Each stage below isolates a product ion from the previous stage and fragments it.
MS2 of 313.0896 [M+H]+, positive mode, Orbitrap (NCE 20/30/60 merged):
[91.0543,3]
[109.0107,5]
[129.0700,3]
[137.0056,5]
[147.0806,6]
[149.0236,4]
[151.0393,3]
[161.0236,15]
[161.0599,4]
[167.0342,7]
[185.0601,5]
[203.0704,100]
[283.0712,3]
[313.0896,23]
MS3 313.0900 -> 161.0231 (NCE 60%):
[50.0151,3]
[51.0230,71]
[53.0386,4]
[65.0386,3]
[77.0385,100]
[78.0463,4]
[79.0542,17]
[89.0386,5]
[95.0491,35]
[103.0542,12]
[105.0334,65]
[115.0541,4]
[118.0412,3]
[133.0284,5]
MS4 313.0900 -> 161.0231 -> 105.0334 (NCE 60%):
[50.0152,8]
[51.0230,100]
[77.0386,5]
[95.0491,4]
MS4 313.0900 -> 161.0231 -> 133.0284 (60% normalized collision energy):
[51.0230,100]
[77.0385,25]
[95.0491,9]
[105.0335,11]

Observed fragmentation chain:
C18H17O3S+ -(C9H12S)-> C9H5O3+ -(C2O2)-> C7H5O+
C18H17O3S+ -(C9H12S)-> C9H5O3+ -(CO)-> C8H5O2+
What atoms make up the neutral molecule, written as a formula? C18H16O3S. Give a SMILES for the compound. CC1(C)C=Cc2c(ccc(C(=O)C=Cc3cccs3)c2O)O1. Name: SYP-5.
